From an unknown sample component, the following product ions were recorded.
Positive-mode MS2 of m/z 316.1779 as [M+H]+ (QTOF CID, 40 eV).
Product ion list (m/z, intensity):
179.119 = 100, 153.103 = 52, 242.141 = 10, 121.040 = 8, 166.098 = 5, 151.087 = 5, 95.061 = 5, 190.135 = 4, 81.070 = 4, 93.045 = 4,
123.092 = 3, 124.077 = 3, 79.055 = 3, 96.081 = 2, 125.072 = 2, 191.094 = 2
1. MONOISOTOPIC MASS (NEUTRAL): 315.1695
2. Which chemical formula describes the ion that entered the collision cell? C16H22N5O2+
3. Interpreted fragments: 242.141 C13H16N5+, 179.119 C10H15N2O+, 153.103 C8H13N2O+
4. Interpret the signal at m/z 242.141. C13H16N5+
5. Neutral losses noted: C3H6O2 (C3H6O2 (methyl acetate or propionic acid)) to 242.141
6. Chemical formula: C16H21N5O2
7. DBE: 9
8. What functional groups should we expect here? amide, piperidine
9. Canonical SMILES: C(C)c1nnc(C2CCCN(C(=O)c3ccc(C)nn3)C2C)o1
